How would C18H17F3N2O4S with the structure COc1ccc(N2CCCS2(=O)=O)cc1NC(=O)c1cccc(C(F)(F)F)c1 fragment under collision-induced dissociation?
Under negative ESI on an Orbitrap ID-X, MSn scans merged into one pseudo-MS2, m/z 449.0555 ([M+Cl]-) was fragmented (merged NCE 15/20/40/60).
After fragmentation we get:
161.0343 21
306.0608 21
307.0690 9
321.0844 19
413.0784 100 C18H16F3N2O4S-
